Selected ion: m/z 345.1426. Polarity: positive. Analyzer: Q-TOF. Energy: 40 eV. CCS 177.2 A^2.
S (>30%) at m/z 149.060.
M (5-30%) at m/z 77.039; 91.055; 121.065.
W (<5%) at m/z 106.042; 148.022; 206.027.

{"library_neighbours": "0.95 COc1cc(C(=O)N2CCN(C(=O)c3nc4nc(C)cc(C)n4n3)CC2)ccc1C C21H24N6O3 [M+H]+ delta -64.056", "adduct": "[M+H]+", "neutral_mass": "344.1348", "candidate_formulas": "C16H19F3N2O3 (+1.6 ppm), C11H20ClF3N6O (+4.1 ppm), C13H26ClFN2O3S (+4.8 ppm), C15H21FN2O6 (-8.8 ppm); 69 CHNOPSFCl formulas within 10 ppm", "formula": "C16H19F3N2O3", "diagnostic_ions": "77.039 = phenyl", "smiles": "COc1cc(C(=O)N(C)C2CCN(CC(F)(F)F)C2=O)ccc1C"}
